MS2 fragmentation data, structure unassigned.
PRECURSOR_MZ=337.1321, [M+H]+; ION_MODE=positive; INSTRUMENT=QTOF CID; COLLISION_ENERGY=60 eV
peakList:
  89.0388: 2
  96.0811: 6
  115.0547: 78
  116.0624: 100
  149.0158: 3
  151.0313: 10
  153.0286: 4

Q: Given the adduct [M+H]+, what is the neutral mass? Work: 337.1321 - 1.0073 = 336.1248 Da.
Accurate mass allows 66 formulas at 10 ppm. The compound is C17H21ClN2O3 (+2.2 ppm, 8 rings plus double bonds).
The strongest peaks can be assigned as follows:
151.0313 C9H8Cl+, loss of C8H14N2O3
116.0624 C9H8+, loss of C8H14ClN2O3
115.0547 C9H7+, loss of C8H15ClN2O3
96.0811 C6H10N+, loss of C11H12ClNO3
Portions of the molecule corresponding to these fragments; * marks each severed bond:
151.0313 *C1(c2cccc(Cl)c2)CC1
116.0624 *c1cccc(C2(*)CC2)c1
115.0547 *c1cccc(C2(*)CC2)c1
Here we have 2-{1-[1-(3-chlorophenyl)cyclopropanecarbonyl]-3-hydroxypiperidin-3-yl}acetamide, C17H21ClN2O3, whose SMILES is NC(=O)CC1(O)CCCN(C(=O)C2(c3cccc(Cl)c3)CC2)C1.
